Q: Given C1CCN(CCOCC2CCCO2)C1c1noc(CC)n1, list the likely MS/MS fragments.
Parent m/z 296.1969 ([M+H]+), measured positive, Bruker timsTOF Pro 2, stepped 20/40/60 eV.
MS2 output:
up to 5%: 67.054 [C5H7+] 70.065 [C4H8N+] 85.065 [C5H9O+] 194.129 [C10H16N3O+]
5 to 30%: 96.081 [C6H10N+] 98.097 [C6H12N+] 296.197 [C15H26N3O3+]
over 30%: 198.150 [C11H20NO2+]
